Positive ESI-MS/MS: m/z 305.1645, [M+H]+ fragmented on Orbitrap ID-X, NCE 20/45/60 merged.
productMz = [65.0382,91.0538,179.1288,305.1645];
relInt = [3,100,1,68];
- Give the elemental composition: C20H20N2O
- Assign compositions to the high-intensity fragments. 91.0538 C7H7+
- Key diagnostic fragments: 91.0538 = benzyl/tropylium
- RDBE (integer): 12
- Proposed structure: Cc1cc(NCc2ccccc2)cc(=O)n1Cc1ccccc1
- Name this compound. 1-benzyl-4-(benzylamino)-6-methyl-2(1H)-pyridinone
